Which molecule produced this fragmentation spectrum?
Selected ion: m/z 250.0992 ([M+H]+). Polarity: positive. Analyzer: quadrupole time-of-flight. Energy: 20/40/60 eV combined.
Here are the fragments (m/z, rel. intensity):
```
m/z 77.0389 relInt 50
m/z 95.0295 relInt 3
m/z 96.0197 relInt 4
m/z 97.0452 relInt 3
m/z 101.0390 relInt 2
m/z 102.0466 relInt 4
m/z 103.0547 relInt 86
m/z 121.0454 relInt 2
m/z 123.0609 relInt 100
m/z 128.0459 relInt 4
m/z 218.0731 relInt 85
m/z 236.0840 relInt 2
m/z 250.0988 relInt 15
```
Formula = C12H12FN3O2
Smiles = COC(=O)c1ncn(CCc2ccccc2F)n1
